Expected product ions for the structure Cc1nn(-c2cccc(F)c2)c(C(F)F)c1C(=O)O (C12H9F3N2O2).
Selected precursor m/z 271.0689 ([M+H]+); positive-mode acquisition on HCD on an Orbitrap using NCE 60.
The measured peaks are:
{203.062, 77}(C11H8FN2O+) {187.067, 100}(C11H8FN2+) {177.083, 30}(C10H10FN2+) {175.067, 19}(C10H8FN2+) {166.047, 33} {160.056, 53}(C10H7FN+) {148.056, 24} {146.040, 23} {136.056, 41} {135.048, 56} {134.040, 34} {133.045, 84} {123.035, 52} {113.040, 79} {110.060, 61} {109.045, 22}(C7H6F+) {92.049, 18} {75.023, 27}(C6H3+) {65.038, 26} {42.034, 26}
